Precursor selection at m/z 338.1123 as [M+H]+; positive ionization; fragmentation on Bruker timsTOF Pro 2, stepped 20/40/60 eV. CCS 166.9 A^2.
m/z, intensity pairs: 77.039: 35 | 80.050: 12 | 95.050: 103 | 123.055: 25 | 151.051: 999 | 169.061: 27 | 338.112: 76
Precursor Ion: C16H15F3N3O2+
Formula: C16H14F3N3O2
Rdbe: 10
Groups: amide; benzene ring; aryl fluoride
Smiles: Cc1n[nH]c(=O)c(C(=O)N2CCCc3c2cc(F)c(F)c3F)c1C
